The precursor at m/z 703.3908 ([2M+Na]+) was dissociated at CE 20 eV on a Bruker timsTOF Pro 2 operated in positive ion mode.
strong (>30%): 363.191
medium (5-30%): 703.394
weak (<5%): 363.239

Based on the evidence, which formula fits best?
C18H24N6O
For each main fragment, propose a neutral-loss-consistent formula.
363.191 C18H24N6NaO+
Unsaturation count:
10
